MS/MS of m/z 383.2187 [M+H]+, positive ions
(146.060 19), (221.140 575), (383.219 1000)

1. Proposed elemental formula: C20H26N6O2
2. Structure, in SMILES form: COc1ccc(CNCC2CC(O)CN2c2cc(N(C)C)ncn2)cc1C#N
3. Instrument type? Orbitrap ID-X
4. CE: NCE 20%
